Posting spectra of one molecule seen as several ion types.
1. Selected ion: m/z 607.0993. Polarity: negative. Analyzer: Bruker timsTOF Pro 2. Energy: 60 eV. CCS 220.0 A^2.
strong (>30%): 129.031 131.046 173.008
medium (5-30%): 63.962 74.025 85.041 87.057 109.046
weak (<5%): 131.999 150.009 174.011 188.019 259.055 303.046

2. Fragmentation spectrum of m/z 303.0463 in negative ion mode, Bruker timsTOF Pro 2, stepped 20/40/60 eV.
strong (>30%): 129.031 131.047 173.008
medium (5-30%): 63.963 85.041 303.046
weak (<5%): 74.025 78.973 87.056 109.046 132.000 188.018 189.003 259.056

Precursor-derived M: 304.0533 from 607.0993 as [2M-H]-; 304.0536 from 303.0463 as [M-H]-.
{"formula": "C11H13FN2O5S", "fragments": "from the [2M-H]- precursor, 173.008 C7H6FO2S-; 131.046 C4H7N2O3-; 129.031 C4H5N2O3-; 85.041 C3H5N2O-; 63.962 O2S-", "smiles": "O=C(O)CNC(=O)CNS(=O)(=O)Cc1ccc(F)cc1", "name": "2-{2-[(4-fluorophenyl)methanesulfonamido]acetamido}acetic acid"}
